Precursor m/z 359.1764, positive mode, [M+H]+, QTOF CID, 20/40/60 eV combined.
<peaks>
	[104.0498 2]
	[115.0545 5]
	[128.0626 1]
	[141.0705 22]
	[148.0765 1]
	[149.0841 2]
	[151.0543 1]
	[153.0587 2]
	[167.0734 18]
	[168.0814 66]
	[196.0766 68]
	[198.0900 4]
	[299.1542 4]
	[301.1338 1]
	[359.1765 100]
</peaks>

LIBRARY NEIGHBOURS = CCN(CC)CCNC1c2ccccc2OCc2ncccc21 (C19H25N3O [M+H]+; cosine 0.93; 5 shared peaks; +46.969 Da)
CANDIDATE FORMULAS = C13H31N2O5PS (0.0 ppm), C12H25ClF2N6O2 (-1.2 ppm), C23H22N2O2 (+2.8 ppm), C13H28FN2O6P (+6.2 ppm), C16H27N2O5P (+9.4 ppm); 66 CHNOPSFCl formulas within 10 ppm
FORMULA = C23H22N2O2
FRAGMENTS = 299.1542 C21H19N2+, 196.0766 C13H10NO+, 168.0814 C12H10N+, 167.0734 C12H9N+, 115.0545 C9H7+
SMILES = COc1cccc2c1N(C(=O)c1ccc(-c3ccccc3)nc1C)CCC2
NAME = 8-methoxy-1-(2-methyl-6-phenylpyridine-3-carbonyl)-1,2,3,4-tetrahydroquinoline
